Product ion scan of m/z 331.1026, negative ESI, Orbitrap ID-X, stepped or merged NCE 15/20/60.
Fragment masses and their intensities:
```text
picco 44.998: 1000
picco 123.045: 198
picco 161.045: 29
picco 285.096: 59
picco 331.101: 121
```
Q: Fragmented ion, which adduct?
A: [M+HCOO]-
Q: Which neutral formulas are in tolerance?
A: C14H19FO3S (+1.8 ppm), C11H20F2O4S (-2.2 ppm), C12H21F3S2 (+2.5 ppm), C13H18O7 (-3.0 ppm), C8H15N8O2P (-4.1 ppm); 18 CHNOPSFCl formulas within 5 ppm
Q: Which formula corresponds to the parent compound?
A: C13H18O7
Q: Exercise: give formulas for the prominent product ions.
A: 285.096 C13H17O7-, 123.045 C7H7O2-, 44.998 CHO2-
Q: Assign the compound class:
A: Carbohydrates and carbohydrate conjugates
Q: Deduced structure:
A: OCc1ccc(OC2OC(CO)C(O)C(O)C2O)cc1
Q: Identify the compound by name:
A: Gastrodin
Q: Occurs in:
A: Gastrodia elata, Gymnadenia conopsea, Anoectochilus formosanus, Anoectochilus koshunensis
